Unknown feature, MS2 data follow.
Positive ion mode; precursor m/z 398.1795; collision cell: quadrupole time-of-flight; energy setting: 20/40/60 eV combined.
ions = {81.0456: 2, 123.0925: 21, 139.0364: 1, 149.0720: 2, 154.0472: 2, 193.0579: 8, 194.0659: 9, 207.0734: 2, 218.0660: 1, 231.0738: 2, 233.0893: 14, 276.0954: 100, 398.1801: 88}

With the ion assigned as [M+H]+, the free molecule has mass 398.1795 - 1.0073 = 397.1722.
Of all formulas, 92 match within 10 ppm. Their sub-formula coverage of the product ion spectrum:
C9H24F4N9O2P -1.1 ppm, 99%
C13H28FN7O2S2 -1.9 ppm, 98%
C21H21F2N5O +2.0 ppm, 97%
C19H26F2N3O2P -2.1 ppm, 100%
C14H32N5O2PS2 -3.2 ppm, 99%
Spectrum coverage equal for C21H21F2N5O and C19H26F2N3O2P. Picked C21H21F2N5O, +2.0 ppm, RDBE 13.
Identify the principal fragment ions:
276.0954 C14H12F2N3O+, loss of C7H10N2
233.0893 C13H11F2N2+, loss of C8H11N3O
194.0659 C10H8F2N2+, loss of C11H14N3O
193.0579 C10H7F2N2+, loss of C11H15N3O
With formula C21H21F2N5O, the structure that explains the spectrum is O=C(NC1CCc2nc(-c3ccc(F)cc3F)cn2C1)c1ncc2n1CCCC2.
